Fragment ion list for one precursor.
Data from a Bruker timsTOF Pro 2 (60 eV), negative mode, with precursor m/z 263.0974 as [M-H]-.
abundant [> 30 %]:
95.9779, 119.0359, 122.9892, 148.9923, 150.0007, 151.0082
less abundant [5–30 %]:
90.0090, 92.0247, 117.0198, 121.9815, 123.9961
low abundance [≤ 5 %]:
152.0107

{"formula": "C12H16N4OS", "smiles": "C1C(OC)CCCC1Sc1nc2ncncc2[nH]1"}
